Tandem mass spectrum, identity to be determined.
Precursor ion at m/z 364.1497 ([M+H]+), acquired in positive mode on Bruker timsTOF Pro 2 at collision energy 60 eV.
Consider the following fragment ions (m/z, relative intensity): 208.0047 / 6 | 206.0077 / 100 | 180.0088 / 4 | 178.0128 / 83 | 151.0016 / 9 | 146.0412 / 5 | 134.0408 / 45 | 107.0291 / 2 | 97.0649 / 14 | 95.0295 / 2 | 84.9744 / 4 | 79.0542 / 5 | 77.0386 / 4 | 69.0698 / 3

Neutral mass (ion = [M+H]+): 364.1497 - 1.0073 = 363.1424 Da.
Elemental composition C18H22FN3O2S (+2.1 ppm, RDBE 9), picked from 86 formulas within 10 ppm.
Working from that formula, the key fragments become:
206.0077 C10H5FNOS+, loss of C8H18N2O
178.0128 C9H5FNS+, loss of C9H18N2O2
97.0649 C6H9O+, loss of C12H14FN3OS
79.0542 C6H7+, loss of C12H16FN3O2S
77.0386 C6H5+, loss of C12H18FN3O2S; phenyl
69.0698 C5H9+, loss of C13H14FN3O2S
Substructure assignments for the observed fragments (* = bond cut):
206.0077 *C(=O)c1csc(-c2ccc(F)cc2)n1
178.0128 *c1csc(-c2ccc(F)cc2)n1
97.0649 *CC1(*)CCOCC1
79.0542 *c1ccc(*)cc1
These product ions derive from CN(C)C1(CNC(=O)c2csc(-c3ccc(F)cc3)n2)CCOCC1, molecular formula C18H22FN3O2S.
